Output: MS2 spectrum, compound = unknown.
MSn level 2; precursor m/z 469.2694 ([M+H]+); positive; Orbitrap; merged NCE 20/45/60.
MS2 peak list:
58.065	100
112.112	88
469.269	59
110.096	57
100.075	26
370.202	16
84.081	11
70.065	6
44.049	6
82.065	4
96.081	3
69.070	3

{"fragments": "370.202 C22H28NO4+, 112.112 C7H14N+, 110.096 C7H12N+, 100.075 C5H10NO+, 58.065 C3H8N+", "formula": "C27H36N2O5", "rdbe": "11", "class": "Benzoxazepines", "smiles": "CCC(=O)N1CCOc2c(cc(-c3ccc(OC)c(OC)c3)cc2OCC2CCCN(C)C2)C1", "name": "I-CBP112"}
